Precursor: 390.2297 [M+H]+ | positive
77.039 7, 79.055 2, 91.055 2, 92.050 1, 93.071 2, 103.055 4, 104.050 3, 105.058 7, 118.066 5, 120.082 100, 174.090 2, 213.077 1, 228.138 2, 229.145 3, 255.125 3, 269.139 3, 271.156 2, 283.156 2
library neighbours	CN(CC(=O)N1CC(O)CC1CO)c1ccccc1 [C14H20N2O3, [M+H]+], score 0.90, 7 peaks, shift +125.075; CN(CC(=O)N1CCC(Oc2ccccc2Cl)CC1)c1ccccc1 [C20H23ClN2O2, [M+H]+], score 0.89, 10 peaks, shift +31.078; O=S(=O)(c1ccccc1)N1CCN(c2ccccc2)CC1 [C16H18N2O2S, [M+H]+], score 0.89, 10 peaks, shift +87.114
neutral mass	389.2216
formula	C23H27N5O
smiles	CN(CCC(=O)Nc1cccc(-c2nnc3n2CCCCC3)c1)c1ccccc1
instrument	Bruker timsTOF Pro 2
collision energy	60 eV
ccs	198.4
